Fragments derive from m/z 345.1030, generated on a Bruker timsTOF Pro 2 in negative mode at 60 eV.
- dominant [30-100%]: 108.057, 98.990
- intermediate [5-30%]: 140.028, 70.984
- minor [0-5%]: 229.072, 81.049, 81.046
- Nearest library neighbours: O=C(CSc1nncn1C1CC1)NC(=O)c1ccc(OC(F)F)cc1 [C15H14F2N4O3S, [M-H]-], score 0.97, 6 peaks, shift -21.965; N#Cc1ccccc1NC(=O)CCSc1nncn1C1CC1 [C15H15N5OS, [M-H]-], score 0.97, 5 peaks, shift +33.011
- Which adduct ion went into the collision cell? [M-H]-
- What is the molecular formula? C16H18N4O3S
- Assigned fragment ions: 140.028 C5H6N3S-, 108.057 C5H6N3-
- Structure, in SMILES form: CC(Sc1nncn1C1CC1)C(=O)Nc1ccc2c(c1)OCCO2
